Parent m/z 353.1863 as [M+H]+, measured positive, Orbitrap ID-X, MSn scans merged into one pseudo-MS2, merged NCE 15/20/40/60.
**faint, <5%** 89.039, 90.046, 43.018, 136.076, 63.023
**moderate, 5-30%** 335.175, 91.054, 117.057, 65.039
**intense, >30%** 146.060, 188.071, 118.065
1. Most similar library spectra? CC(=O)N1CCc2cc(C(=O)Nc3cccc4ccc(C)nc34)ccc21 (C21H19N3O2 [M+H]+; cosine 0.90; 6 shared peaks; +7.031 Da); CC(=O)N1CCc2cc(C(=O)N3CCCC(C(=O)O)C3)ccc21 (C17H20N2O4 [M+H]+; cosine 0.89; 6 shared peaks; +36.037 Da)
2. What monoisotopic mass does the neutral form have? 352.1787
3. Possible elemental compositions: C21H24N2O3 (+0.9 ppm), C13H25F5N2O3 (+1.4 ppm), C11H22F2N8O3 (+2.1 ppm), C19H29O4P (-3.8 ppm), C11H25FN8O2S (-4.3 ppm); 23 CHNOPSFCl formulas within 5 ppm
4. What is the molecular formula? C21H24N2O3
5. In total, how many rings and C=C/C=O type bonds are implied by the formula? 11
6. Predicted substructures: amide; alcohol; benzene ring
7. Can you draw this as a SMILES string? CC(=O)N1CCc2cc(C(=O)NCC(O)c3cc(C)cc(C)c3)ccc21
